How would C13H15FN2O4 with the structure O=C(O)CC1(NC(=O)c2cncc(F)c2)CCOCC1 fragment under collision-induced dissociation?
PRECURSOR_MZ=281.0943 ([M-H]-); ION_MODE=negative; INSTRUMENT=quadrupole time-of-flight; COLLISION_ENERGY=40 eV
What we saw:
strong (>30%): 96.026 [C5H3FN-] 139.031 [C6H4FN2O-]
medium (5-30%): 76.020 [C5H2N-] 111.045 [C6H7O2-] 191.062 [C10H8FN2O-]
weak (<5%): 138.034 176.040 [C9H5FN2O-]
Ion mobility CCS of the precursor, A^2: 162.0
